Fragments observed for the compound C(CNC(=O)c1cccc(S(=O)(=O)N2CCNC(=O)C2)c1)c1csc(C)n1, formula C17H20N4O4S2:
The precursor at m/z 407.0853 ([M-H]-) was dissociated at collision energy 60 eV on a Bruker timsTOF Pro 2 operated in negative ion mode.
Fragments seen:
Strong at m/z 112.0229; 120.0456.
Medium at m/z 141.0025; 70.9966.
Weak at m/z 163.0176; 63.9633; 77.0404; 148.0402; 124.0229; 184.0130; 184.0077; 148.0378.
